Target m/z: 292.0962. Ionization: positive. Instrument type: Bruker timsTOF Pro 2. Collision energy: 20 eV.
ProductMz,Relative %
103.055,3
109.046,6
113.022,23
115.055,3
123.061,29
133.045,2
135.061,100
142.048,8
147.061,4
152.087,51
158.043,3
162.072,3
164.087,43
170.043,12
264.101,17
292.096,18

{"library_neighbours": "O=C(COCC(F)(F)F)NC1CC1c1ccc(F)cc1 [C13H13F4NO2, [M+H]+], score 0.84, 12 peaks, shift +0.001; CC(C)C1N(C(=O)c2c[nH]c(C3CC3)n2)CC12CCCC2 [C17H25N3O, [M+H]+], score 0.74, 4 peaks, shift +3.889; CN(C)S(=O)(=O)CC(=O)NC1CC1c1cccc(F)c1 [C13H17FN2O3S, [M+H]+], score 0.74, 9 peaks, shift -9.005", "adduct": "[M+H]+", "neutral_mass": "291.0882", "candidate_formulas": "C6H13F4N7S (0.0 ppm), C9H19ClFNO6 (+1.5 ppm), C13H13F4NO2 (+2.3 ppm), C10H15ClFN5O2 (-3.1 ppm); 41 CHNOPSFCl formulas within 10 ppm", "formula": "C13H13F4NO2", "groups": "amide, benzene ring, trifluoromethyl, aryl fluoride", "smiles": "O=C(COCC(F)(F)F)NC1CC1c1cccc(F)c1"}
